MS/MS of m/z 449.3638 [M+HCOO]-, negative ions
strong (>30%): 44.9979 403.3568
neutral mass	404.3654
formula	C27H48O2
precursor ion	C28H49O4-
fragments	403.3568 C27H47O2-
np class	Polyketides > Aromatic polyketides > Catechols with side chains
name	5-henicosylbenzene-1,3-diol
smiles	CCCCCCCCCCCCCCCCCCCCCc1cc(O)cc(O)c1
instrument	Orbitrap ID-X
collision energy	NCE 20%
